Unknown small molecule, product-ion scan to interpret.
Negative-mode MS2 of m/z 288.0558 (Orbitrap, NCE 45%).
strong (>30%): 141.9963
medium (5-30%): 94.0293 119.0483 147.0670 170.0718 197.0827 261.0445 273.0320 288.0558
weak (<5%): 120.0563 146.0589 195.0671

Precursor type [M-H]-; M(neutral) = 288.0558 + 1.0073 = 289.0631 Da.
22 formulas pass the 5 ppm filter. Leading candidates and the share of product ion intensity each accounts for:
C12H11N5O2S -0.9 ppm, 100%
C7H12ClN9S +2.0 ppm, 83%
C9H12FN5O3S -4.9 ppm, 86%
Taking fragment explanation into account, C12H11N5O2S ranks highest (-0.9 ppm; RDBE 10).
Fragment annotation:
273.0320 C11H7N5O2S-, loss of a methyl radical (CH3)
147.0670 C7H7N4-, loss of C5H3NO2S
146.0589 C7H6N4-, loss of C5H4NO2S
141.9963 C5H4NO2S-, loss of C7H6N4
120.0563 C6H6N3-, loss of C6H4N2O2S
119.0483 C6H5N3-, loss of C6H5N2O2S
Final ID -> Cc1cnn2cc(NS(=O)(=O)c3cccnc3)cnc12 | C12H11N5O2S
